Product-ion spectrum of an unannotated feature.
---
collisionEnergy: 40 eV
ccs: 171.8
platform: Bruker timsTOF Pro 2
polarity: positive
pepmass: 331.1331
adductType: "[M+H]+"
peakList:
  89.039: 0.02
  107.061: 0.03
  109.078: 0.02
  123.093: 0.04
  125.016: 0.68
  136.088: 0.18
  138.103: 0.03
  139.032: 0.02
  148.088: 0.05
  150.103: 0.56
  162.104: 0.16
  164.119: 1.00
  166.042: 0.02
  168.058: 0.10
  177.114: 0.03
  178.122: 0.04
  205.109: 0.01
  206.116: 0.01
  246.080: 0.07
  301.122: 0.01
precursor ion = C17H20ClN4O+
fragments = 177.114 C9H13N4+, 168.058 C9H11ClN+, 164.119 C9H14N3+, 150.103 C8H12N3+, 148.088 C8H10N3+, 138.103 C7H12N3+, 136.088 C7H10N3+, 125.016 C7H6Cl+
diagnostic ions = 125.016 = chlorobenzyl
formula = C17H19ClN4O
groups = lactam, aniline nitrogen, benzene ring, piperazine, pyrimidine, aryl chloride
smiles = Cc1cc(C)nc(N2CCN(Cc3cccc(Cl)c3)C(=O)C2)n1
name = 1-[(3-chlorophenyl)methyl]-4-(4,6-dimethylpyrimidin-2-yl)piperazin-2-one
